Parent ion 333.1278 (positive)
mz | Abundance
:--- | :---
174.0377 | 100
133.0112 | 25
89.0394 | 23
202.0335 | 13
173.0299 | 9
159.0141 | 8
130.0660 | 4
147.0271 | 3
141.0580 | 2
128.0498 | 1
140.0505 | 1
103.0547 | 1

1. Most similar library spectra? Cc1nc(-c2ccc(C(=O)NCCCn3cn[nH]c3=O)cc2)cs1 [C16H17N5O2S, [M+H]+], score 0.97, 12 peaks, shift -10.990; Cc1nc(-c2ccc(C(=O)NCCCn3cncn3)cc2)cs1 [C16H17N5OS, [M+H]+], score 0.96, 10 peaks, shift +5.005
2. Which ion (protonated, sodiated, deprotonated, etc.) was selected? [M+H]+
3. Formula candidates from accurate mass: C17H18ClFN4 (+0.4 ppm), C17H20N2O3S (+3.2 ppm), C9H25ClN6OS2 (-4.4 ppm), C13H24F3O2PS (+5.6 ppm), C11H23Cl2FN4O2 (+7.0 ppm); 74 CHNOPSFCl formulas within 10 ppm
4. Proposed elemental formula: C17H20N2O3S
5. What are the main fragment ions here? 202.0335 C11H8NOS+; 174.0377 C10H8NS+; 173.0299 C10H7NS+; 159.0141 C9H5NS+; 130.0660 C9H8N+; 89.0394 C7H5+
6. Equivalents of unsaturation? 9
7. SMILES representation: Cc1nc(-c2ccc(C(=O)N3CC(O)CC3(C)CO)cc2)cs1
8. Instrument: Bruker timsTOF Pro 2
9. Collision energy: 60 eV
10. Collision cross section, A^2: 183.1
